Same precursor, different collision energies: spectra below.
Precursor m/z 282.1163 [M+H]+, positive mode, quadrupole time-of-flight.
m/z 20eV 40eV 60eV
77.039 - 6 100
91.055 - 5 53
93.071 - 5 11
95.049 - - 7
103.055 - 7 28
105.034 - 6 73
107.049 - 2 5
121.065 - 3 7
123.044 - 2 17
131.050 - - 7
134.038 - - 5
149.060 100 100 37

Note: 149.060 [C9H9O2+] is the top peak at low CE, replaced by 77.039 [C6H5+] once the energy is high.
- Major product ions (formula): 149.060 C9H9O2+, 123.044 C7H7O2+, 105.034 C7H5O+, 103.055 C8H7+, 93.071 C7H9+, 91.055 C7H7+, 77.039 C6H5+
- Chemical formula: C14H19NO3S
- Deduced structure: CC(C)NC(=O)CSCc1cccc2c1OCCO2
